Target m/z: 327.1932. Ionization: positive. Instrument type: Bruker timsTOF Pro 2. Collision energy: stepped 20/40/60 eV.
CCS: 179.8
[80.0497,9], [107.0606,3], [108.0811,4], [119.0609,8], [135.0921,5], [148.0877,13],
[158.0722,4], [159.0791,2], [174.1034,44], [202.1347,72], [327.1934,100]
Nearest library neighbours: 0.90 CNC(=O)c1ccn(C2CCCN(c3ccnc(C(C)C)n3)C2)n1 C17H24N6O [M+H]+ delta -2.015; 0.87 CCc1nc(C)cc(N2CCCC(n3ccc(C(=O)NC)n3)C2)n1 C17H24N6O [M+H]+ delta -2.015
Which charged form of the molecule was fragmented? [M+H]+
Neutral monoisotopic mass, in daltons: 326.1855
Elemental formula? C17H22N6O
Fragment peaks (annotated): 202.1347 C12H16N3+; 174.1034 C10H12N3+; 148.0877 C8H10N3+
Candidate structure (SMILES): C1(c2nccc(N3CCCC(n4ccc(C(=O)NC)n4)C3)n2)CC1
